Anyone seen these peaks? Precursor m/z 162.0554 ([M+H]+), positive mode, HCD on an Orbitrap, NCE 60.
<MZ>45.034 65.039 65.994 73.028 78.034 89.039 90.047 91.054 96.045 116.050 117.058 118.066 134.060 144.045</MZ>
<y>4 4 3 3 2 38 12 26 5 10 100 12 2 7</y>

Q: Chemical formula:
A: C9H7NO2
Q: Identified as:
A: Indolizine-1-carboxylic acid
Q: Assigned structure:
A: O=C(O)c1ccn2ccccc12
